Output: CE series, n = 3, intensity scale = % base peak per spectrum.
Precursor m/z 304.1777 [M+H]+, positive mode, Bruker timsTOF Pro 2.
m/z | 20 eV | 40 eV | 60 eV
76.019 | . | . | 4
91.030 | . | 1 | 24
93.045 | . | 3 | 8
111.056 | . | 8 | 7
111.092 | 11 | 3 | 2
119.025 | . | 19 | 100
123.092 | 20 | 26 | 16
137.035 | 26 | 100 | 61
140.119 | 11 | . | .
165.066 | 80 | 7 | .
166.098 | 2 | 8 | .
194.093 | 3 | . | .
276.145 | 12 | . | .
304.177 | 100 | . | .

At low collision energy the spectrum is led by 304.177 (C15H22N5O2+); at high energy, 119.025 (C6H3N2O+) takes over.
Q: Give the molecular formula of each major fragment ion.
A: 276.145 C13H18N5O2+; 165.066 C8H9N2O2+; 140.119 C7H14N3+; 137.035 C6H5N2O2+; 123.092 C7H11N2+; 119.025 C6H3N2O+; 111.092 C6H11N2+; 91.030 C5H3N2+
Q: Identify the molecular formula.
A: C15H21N5O2
Q: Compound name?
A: 1-(6-ethoxypyridin-3-yl)-3-[(3-ethyl-1-methyl-1H-pyrazol-4-yl)methyl]urea
Q: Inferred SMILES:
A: CCOc1ccc(NC(=O)NCc2cn(C)nc2CC)cn1
